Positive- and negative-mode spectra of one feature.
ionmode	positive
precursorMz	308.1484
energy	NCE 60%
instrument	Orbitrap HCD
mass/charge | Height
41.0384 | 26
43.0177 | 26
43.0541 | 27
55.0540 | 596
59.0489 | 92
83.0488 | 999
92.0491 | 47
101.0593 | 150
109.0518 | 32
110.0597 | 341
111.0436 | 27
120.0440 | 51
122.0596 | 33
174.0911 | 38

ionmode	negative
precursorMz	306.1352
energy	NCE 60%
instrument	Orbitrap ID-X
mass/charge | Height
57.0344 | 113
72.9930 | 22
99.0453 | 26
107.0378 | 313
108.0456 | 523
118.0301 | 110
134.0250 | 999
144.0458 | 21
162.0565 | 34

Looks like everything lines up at 307.1411 from 308.1484 as [M+H]+; 307.1425 from 306.1352 as [M-H]- neutral.
formula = C16H21NO5
fragments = from the [M-H]- precursor, 134.0250 C7H4NO2-, 118.0301 C7H4NO-, 108.0456 C6H6NO-, 107.0378 C6H5NO-, 57.0344 C3H5O-
smiles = CCCOc1ccccc1NC(=O)C1CC(C)C(C(=O)O)O1
